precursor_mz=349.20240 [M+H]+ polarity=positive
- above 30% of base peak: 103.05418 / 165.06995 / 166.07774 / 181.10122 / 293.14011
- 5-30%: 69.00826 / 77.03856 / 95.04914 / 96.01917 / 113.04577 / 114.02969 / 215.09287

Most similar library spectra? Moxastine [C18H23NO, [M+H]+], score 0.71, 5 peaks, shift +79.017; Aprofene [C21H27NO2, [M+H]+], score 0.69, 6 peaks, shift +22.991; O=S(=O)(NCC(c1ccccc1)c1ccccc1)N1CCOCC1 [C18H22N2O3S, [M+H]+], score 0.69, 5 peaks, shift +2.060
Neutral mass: 348.1950
Molecular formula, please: C21H24N4O
What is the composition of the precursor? C21H25N4O+
Which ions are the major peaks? 293.14011 C17H17N4O+, 181.10122 C14H13+, 166.07774 C13H10+, 165.06995 C13H9+, 113.04577 C3H5N4O+, 103.05418 C8H7+, 96.01917 C3H2N3O+, 77.03856 C6H5+
Is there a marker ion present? 77.03856 = phenyl
Propose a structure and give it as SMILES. CC(C)(C)n1cnc(C(=O)NCC(c2ccccc2)c2ccccc2)n1
Instrument: Orbitrap ID-X, MSn scans merged into one pseudo-MS2
Energy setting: merged NCE 15/20/30/40/60
